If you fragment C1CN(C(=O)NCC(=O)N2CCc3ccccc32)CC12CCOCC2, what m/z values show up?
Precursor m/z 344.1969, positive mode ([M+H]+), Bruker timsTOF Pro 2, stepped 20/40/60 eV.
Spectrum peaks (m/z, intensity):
79.0548:7[C6H7+] 81.0704:5[C6H9+] 119.0735:5[C8H9N+] 120.0814:5[C8H10N+] 132.0819:5[C9H10N+] 138.0924:22[C8H12NO+] 146.0610:5[C9H8NO+] 150.0926:6[C9H12NO+] 168.1029:82[C9H14NO2+] 197.1288:9[C10H17N2O2+] 203.0818:11[C11H11N2O2+] 225.1238:100[C11H17N2O3+]
Collision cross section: 189.9
